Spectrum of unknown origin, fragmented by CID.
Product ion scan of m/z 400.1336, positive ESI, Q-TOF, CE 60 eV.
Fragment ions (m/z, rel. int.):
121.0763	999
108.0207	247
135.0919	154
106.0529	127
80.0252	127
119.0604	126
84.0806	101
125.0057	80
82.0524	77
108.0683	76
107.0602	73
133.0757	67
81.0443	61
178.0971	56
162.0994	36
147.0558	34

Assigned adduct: [M+H]+. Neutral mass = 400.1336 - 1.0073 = 399.1263 Da.
Even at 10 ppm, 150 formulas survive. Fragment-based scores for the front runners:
C15H16F3N7O3 -0.9 ppm, 100%
C13H21N9O2S2 +0.9 ppm, 100%
C18H15F2N7O2 +2.0 ppm, 100%
C20H21N3O4S +2.6 ppm, 100%
C20H21N3O4S or C15H16F3N7O3? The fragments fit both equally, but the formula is C20H21N3O4S (+2.6 ppm, RDBE 12).
Taking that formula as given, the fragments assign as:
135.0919 C8H11N2+, loss of C12H11NO4S
121.0763 C7H9N2+, loss of C13H13NO4S
119.0604 C7H7N2+, loss of C13H15NO4S
106.0529 C6H6N2+, loss of C14H16NO4S
84.0806 C5H10N+, loss of C15H12N2O4S; tetrahydropyridinium (piperidine type)
Match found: C20H21N3O4S / O=C(c1ccc(CS(=O)(=O)c2ccccc2)o1)N1CCCCC1c1ncc[nH]1
